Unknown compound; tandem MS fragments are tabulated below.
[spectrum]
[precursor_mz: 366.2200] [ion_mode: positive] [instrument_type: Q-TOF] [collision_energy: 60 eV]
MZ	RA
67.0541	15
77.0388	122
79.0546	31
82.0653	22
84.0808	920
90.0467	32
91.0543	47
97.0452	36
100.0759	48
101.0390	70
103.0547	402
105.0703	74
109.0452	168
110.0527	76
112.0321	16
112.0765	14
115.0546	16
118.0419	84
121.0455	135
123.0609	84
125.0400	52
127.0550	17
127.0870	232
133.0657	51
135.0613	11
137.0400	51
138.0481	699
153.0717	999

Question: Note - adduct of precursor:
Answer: [M+H]+
Question: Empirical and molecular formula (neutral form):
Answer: C19H28FN3O3
Question: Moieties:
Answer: methoxy, tertiary amine, urea, benzene ring, morpholine, pyrrolidine, aryl fluoride
Question: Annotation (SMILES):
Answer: COc1ccc(C(C)NC(=O)N2CCCC2CN2CCOCC2)cc1F
Question: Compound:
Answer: (2S)-N-[1-(3-fluoro-4-methoxyphenyl)ethyl]-2-[(morpholin-4-yl)methyl]pyrrolidine-1-carboxamide
